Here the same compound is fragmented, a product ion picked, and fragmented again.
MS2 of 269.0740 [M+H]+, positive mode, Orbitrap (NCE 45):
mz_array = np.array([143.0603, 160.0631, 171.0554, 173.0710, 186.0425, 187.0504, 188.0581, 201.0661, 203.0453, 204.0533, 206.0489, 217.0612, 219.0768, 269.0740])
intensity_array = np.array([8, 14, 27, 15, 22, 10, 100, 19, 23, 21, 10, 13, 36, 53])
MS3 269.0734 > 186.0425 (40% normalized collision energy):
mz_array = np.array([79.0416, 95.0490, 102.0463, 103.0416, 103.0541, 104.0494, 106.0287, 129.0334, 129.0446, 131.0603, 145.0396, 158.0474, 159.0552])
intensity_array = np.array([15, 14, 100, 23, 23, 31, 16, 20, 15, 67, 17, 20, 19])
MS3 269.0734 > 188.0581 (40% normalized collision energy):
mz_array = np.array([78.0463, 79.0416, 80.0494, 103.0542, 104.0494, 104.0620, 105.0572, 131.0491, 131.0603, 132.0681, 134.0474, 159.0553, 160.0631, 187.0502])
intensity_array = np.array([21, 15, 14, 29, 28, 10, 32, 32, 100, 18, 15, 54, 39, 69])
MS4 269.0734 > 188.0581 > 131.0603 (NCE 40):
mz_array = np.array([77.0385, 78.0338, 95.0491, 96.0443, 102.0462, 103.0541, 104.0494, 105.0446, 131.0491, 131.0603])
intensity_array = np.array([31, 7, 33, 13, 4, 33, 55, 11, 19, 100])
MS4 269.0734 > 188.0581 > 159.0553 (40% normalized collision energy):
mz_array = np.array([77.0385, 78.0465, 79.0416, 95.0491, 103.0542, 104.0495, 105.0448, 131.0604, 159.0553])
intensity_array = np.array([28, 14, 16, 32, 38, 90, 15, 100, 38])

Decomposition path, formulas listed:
C12H11F2N2O3+ -(C2H5F2O)-> C10H6N2O2+
C12H11F2N2O3+ -(C2H3F2O)-> C10H8N2O2+ -(CHO)-> C9H7N2O+
Deduce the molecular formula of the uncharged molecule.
C12H10F2N2O3
Likely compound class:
Diazines / Pyridazines and derivatives
SMILES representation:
COc1cc(-c2ccc(=O)[nH]n2)ccc1OC(F)F
Compound:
zardaverine
